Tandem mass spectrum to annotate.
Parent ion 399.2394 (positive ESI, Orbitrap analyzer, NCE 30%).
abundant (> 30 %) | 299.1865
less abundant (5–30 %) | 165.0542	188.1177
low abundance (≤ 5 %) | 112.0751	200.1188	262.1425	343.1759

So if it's [M+H]+, the molecule itself is 399.2394 - 1.0073 = 398.2321 Da.
Mass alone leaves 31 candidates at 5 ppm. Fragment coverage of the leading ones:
C22H30N4O3 +0.8 ppm, 100%
C12H28F2N10O3 +1.8 ppm, 95%
C16H31N8O2P +3.4 ppm, 100%
C15H27FN10O2 +4.7 ppm, 95%
Tie-break: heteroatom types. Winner C22H30N4O3 (+0.8 ppm, RDBE 10); runner-up C16H31N8O2P needs more element kinds.
Fragment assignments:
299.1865 C17H23N4O+, loss of a Boc group, as isobutene + CO2 (C5H8O2)
188.1177 C11H14N3+, loss of C11H17NO3
165.0542 C9H9O3+, loss of C13H22N4
We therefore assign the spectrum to CC(C)(C)OC(=O)N1CCCC(C(=O)N2CCC(n3cnc4ccccc43)C2)C1, a compound of formula C22H30N4O3.
